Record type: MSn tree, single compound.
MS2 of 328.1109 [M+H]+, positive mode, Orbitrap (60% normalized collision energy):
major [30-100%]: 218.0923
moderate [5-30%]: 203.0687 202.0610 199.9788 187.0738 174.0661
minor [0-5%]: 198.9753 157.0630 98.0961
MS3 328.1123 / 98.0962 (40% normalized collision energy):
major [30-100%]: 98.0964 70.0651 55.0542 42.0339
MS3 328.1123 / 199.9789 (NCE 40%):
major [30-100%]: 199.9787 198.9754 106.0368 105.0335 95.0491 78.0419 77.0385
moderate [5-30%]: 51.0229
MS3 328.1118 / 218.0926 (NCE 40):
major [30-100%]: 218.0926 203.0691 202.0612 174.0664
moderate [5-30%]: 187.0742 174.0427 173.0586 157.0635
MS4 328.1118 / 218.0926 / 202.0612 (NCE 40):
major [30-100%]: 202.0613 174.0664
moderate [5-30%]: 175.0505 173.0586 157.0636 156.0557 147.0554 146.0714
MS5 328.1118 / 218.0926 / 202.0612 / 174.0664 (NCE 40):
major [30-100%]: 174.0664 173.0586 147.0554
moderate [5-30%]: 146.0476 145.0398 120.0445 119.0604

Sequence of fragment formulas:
C17H18N3O2S+, minus C6H6S gives C11H12N3O2+, minus CH4 gives C10H8N3O2+, minus CO gives C9H8N3O+
FORMULA	C17H17N3O2S
SMILES	c1(N2CCc3sccc3C2)ncnc2cc(OC)c(OC)cc12
